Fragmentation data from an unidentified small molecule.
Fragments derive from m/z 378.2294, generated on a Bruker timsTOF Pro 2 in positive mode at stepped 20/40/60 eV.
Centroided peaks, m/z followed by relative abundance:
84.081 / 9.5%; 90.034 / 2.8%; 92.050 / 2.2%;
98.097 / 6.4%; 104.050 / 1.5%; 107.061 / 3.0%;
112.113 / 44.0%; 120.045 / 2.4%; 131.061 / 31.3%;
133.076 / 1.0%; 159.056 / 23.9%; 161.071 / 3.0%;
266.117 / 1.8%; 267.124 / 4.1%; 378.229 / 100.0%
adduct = [M+H]+
precursor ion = C22H28N5O+
formula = C22H27N5O
rdbe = 12
smiles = CCN1CCCC1CN(Cc1ccncc1)C(=O)c1ccc2cnc(C)n2c1
